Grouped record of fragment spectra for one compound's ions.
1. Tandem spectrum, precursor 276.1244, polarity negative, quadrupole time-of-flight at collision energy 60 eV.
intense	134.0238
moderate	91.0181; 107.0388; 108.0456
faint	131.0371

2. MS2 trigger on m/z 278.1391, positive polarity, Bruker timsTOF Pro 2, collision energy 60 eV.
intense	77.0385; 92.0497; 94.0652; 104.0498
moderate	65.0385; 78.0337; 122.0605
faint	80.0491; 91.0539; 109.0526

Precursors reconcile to 277.1317 from 276.1244 as [M-H]-; 277.1318 from 278.1391 as [M+H]+.
formula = C15H19NO4
fragments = from the [M+H]+ precursor, 122.0605 C7H8NO+, 104.0498 C7H6N+, 94.0652 C6H8N+, 92.0497 C6H6N+, 77.0385 C6H5+
smiles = CCOC(=O)COc1cccc(NC(=O)C2CCC2)c1
